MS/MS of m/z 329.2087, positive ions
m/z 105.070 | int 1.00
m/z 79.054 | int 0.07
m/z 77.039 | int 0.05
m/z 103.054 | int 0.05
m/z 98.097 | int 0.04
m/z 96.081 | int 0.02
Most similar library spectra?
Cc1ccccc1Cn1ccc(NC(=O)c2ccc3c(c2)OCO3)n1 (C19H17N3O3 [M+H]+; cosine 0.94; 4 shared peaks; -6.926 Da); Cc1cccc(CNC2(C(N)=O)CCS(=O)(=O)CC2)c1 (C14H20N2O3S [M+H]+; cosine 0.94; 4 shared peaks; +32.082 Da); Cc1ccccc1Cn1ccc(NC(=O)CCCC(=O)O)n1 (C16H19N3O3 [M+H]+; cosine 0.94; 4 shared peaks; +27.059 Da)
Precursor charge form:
[M+H]+
Chemical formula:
C17H24N6O
Peak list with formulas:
105.070 C8H9+; 79.054 C6H7+; 77.039 C6H5+
Total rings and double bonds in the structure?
9
Functional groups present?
amide, tertiary amine, benzene ring, piperidine
Proposed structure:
Cc1ccc(CN2CCC(CNC(=O)Cn3cnnn3)CC2)cc1
Instrument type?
Bruker timsTOF Pro 2
Collision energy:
40 eV
CCS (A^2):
174.6
